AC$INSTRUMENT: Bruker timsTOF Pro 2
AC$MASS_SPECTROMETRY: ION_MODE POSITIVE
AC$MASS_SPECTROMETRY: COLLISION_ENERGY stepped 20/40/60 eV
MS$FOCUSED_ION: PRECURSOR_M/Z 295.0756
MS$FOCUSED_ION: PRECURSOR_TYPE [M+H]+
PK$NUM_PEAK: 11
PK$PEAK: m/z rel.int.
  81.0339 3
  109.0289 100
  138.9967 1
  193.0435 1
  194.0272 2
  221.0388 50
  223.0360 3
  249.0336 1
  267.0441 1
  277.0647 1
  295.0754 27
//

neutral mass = 294.0674
precursor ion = C13H15N2O4S+
fragments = 221.0388 C10H9N2O2S+, 109.0289 C6H5O2+, 81.0339 C5H5O+
formula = C13H14N2O4S
rdbe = 8
groups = ester, amide, furan, thiazole
smiles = CCOC(=O)Cc1csc(NC(=O)c2occc2C)n1
